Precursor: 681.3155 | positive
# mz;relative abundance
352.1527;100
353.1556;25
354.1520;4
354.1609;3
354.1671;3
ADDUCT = [2M+Na]+
FORMULA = C19H23NO4
GROUPS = carboxylic acid, amide, benzene ring, furan
SMILES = CCC(C)C(C(=O)NCc1cc(C(=O)O)c(C)o1)c1ccccc1
INSTRUMENT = Bruker timsTOF Pro 2
COLLISION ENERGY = 40 eV
CCS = 250.2
